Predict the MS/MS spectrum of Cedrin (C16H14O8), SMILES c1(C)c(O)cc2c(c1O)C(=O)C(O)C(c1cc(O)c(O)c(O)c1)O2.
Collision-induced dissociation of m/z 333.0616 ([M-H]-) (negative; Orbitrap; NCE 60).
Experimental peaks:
strong (>30%): 71.0502 79.0189 97.0295 121.0296 137.0245 139.0401 165.0193 193.0139
medium (5-30%): 77.0396 93.0346 109.0295 123.0088 123.0452 124.0166 138.0323 147.0088 166.0271 167.0350 175.0036 191.0347
